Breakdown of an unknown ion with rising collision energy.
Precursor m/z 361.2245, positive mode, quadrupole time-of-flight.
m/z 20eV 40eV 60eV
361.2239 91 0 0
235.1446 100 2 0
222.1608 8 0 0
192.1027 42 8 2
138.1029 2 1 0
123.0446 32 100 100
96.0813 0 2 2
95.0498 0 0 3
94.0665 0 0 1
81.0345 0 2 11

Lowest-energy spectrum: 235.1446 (C13H19N2O2+) on top. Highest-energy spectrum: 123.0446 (C7H7O2+) on top.
1. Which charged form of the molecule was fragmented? [M+H]+
2. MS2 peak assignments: 235.1446 C13H19N2O2+, 192.1027 C11H14NO2+, 123.0446 C7H7O2+, 81.0345 C5H5O+
3. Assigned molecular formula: C19H28N4O3
4. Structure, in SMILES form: N1(Cc2noc(CCCC)n2)CCC(NC(=O)c2cc(C)oc2C)CC1
